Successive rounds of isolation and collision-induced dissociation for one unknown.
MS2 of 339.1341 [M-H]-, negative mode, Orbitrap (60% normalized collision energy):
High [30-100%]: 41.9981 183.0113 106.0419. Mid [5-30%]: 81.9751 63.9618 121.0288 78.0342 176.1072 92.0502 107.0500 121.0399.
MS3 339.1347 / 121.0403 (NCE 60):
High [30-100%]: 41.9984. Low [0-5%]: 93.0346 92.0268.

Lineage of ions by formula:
C19H19N2O4-, minus C13H14O3 gives C6H5N2O-
FORMULA	C19H20N2O4
SMILES	COc1cccc(CC2CCCN2C(=O)c2cncc(C(=O)O)c2)c1
